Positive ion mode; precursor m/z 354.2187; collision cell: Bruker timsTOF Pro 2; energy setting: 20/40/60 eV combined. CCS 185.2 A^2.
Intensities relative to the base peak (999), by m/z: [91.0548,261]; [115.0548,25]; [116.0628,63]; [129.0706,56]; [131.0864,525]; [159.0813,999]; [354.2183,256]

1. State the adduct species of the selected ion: [M+H]+
2. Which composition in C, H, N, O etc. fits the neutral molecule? C21H27N3O2
3. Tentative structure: CC(C)c1nc(C2CCCN(C(=O)c3cccc4c3CCCC4)C2)no1
